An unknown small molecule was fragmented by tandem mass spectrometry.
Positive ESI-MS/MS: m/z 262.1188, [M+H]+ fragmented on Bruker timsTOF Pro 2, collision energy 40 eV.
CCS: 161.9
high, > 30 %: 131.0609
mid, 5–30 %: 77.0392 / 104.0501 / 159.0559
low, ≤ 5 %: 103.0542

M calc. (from [M+H]+): 262.1188 - 1.0073 = 261.1115 Da
Elemental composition C13H15N3O3 (+0.7 ppm, RDBE 8), picked from 15 formulas within 10 ppm.
Working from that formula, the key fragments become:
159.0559 C9H7N2O+, loss of C4H9NO2
131.0609 C8H7N2+, loss of C5H9NO3
77.0392 C6H5+, loss of C7H11N3O3; phenyl
Q: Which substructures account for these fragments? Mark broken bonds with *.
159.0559 *C(=O)Cc1n[nH]c2ccccc12
131.0609 *Cc1n[nH]c2ccccc12
It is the C13H15N3O3 compound drawn as O=C(Cc1n[nH]c2ccccc12)NCC1COCO1.
